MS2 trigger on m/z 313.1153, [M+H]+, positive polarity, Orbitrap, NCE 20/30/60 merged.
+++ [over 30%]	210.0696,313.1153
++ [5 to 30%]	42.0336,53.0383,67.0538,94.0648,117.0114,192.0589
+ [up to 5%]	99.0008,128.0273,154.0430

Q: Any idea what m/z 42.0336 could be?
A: C2H4N+
Q: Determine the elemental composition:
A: C13H20N4OS2
Q: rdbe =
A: 6
Q: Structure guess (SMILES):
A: Cc1nnc(N2CCCC(C(=O)N3CCSCC3)C2)s1
